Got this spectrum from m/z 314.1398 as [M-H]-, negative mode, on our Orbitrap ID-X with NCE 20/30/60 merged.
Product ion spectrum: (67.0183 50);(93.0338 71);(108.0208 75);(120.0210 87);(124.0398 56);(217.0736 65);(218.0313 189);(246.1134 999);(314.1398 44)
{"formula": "C18H21NO4", "smiles": "CCOc1ccc(C(=O)NCC(O)(c2ccco2)C2CC2)cc1"}
